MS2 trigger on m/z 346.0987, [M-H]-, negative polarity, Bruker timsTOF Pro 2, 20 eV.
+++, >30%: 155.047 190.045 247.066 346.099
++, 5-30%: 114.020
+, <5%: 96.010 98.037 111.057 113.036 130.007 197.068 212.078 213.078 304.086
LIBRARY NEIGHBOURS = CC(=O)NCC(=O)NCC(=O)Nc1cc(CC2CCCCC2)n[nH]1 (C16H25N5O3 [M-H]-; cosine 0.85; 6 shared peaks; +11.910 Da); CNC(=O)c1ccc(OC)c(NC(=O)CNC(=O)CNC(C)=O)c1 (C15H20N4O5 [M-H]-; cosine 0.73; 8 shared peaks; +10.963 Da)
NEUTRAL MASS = 347.1052
CANDIDATE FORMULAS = C16H23Cl2NO3 (+1.4 ppm), C15H17N5O3S (+2.2 ppm), C13H19FN3O5P (+3.9 ppm), C9H17ClF3N7O2 (-7.1 ppm); 82 CHNOPSFCl formulas within 10 ppm
FORMULA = C15H17N5O3S
GROUPS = amide; benzene ring
SMILES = CC(=O)NCC(=O)NCC(=O)Nc1nnc(Cc2ccccc2)s1
NAME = N-{[(5-benzyl-1,3,4-thiadiazol-2-yl)carbamoyl]methyl}-2-acetamidoacetamide
